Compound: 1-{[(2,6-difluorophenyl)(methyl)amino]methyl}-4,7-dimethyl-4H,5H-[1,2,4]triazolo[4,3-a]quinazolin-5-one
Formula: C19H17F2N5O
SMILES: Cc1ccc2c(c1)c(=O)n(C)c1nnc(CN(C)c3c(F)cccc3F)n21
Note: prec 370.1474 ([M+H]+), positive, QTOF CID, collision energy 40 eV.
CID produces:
M/Z|INTENSITY|Ion
227.094|100|C12H11N4O+
158.061|55|
156.063|36|C8H8F2N+
199.087|20|
130.066|14|
144.045|6|
184.064|4|
169.077|3|
172.076|2|
